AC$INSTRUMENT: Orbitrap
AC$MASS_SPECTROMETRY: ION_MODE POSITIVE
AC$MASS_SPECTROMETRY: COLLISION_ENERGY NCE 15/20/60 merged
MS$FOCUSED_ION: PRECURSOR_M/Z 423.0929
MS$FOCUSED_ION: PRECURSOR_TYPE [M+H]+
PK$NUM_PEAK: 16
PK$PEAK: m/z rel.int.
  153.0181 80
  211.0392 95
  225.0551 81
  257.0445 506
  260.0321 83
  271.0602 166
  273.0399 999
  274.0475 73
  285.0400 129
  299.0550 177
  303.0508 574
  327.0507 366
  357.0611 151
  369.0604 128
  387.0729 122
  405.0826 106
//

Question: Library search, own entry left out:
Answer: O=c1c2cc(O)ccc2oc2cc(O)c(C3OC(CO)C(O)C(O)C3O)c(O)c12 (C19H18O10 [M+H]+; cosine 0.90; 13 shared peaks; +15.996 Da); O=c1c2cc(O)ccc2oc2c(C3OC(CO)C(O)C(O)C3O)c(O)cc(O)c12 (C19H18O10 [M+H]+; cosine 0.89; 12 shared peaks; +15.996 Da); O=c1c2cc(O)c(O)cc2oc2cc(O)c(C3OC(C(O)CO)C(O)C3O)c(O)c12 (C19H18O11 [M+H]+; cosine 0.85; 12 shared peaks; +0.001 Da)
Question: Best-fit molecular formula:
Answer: C19H18O11
Question: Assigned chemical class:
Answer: Organoheterocyclic compounds > Benzopyrans > 1-benzopyrans
Question: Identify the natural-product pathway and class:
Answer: Shikimates and Phenylpropanoids; Xanthones
Question: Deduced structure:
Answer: O=c1c2cc(O)c(O)cc2oc2cc(O)c(C3OC(CO)C(O)C(O)C3O)c(O)c12
Question: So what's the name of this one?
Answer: Mangiferin
Question: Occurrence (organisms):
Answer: Mangifera indica, Salacia reticulata and 96 more
